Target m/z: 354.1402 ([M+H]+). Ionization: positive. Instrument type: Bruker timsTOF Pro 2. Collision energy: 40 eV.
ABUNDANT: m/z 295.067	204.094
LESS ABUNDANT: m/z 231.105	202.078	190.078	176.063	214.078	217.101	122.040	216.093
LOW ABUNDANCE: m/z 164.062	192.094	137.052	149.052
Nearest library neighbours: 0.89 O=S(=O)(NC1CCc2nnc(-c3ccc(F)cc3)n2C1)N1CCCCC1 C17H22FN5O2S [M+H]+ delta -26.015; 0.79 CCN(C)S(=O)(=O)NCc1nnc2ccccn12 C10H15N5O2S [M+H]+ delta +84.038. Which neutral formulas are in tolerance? C15H20FN5O2S (+2.1 ppm), C14H22ClF6N (-4.5 ppm), C20H20FN3S (-9.3 ppm); 68 CHNOPSFCl formulas within 10 ppm. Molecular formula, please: C15H20FN5O2S. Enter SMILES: CCN(C)S(=O)(=O)NC1CCc2nnc(-c3ccc(F)cc3)n2C1.
